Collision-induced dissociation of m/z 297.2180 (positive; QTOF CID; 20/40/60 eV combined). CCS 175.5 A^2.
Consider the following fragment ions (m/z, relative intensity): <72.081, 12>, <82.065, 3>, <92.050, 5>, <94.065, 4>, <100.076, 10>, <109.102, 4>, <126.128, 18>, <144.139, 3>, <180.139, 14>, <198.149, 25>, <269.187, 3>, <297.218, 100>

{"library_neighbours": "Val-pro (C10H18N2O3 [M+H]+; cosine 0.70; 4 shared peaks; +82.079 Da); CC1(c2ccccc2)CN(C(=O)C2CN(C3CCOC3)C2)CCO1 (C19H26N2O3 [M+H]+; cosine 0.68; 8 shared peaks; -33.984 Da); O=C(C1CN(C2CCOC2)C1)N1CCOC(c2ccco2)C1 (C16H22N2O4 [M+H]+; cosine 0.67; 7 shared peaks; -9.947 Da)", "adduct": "[M+H]+", "formula": "C16H28N2O3", "precursor_ion": "C16H29N2O3+", "fragments": "198.149 C11H20NO2+; 180.139 C11H18NO+; 126.128 C8H16N+; 100.076 C5H10NO+; 72.081 C4H10N+", "smiles": "CC1(C)CC(O)CCN(C(=O)C2CN(C3CCOC3)C2)C1"}
